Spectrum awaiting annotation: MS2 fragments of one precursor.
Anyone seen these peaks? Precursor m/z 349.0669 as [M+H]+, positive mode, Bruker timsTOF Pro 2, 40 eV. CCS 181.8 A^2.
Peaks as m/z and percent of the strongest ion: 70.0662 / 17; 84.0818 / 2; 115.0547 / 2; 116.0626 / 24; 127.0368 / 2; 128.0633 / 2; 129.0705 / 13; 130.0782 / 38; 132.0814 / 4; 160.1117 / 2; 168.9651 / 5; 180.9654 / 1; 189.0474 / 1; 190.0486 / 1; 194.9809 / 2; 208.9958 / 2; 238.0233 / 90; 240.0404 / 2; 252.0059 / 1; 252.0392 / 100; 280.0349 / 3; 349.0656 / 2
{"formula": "C15H17BrN4O", "smiles": "O=C(Cn1ccnn1)N1CCC(c2ccccc2Br)CC1"}
